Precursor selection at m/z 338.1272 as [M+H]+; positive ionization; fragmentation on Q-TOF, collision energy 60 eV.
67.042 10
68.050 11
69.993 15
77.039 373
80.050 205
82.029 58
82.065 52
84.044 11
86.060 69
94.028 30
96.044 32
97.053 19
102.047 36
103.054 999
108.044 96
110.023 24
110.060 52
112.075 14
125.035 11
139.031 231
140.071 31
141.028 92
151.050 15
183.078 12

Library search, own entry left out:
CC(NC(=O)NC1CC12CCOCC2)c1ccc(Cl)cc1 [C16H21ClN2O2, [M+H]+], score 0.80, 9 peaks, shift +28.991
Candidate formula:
C16H20ClN3O3
Precursor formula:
C16H21ClN3O3+
Assign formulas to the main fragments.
139.031 C8H8Cl+, 103.054 C8H7+, 77.039 C6H5+
Assigned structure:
N(Cc1cn(CCOC)c(=O)[nH]c1=O)C(C)c1ccccc1Cl
